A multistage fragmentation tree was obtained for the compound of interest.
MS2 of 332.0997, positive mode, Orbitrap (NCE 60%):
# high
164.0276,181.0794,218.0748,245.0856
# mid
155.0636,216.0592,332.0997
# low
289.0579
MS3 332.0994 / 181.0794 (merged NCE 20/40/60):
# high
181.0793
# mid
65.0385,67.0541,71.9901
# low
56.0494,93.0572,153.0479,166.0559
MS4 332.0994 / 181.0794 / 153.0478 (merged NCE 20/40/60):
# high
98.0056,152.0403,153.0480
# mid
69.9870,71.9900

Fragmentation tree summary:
C15H18N5S2+, minus C6H5N3S gives C9H13N2S+, minus C2H4 gives C7H9N2S+
ADDUCT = [M+H]+
FORMULA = C15H17N5S2
SMILES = CCc1nnc(C2CCN(c3ncnc4ccsc34)CC2)s1
NAME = 4-(5-ethyl-1,3,4-thiadiazol-2-yl)-1-{thieno[3,2-d]pyrimidin-4-yl}piperidine
